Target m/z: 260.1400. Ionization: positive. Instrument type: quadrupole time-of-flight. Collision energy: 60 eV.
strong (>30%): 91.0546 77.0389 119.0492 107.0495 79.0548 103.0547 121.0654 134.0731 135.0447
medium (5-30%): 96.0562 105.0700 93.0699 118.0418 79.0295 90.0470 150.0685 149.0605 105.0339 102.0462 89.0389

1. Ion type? [M+H]+
2. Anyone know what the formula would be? C14H17N3O2
3. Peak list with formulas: 135.0447 C8H7O2+; 121.0654 C8H9O+; 119.0492 C8H7O+; 107.0495 C7H7O+; 103.0547 C8H7+; 91.0546 C7H7+; 79.0548 C6H7+; 77.0389 C6H5+
4. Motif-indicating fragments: 91.0546 = benzyl/tropylium; 77.0389 = phenyl
5. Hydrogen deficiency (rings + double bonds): 8
6. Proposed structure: c1(C(C)Nc2ncccn2)ccc(OC)c(OC)c1
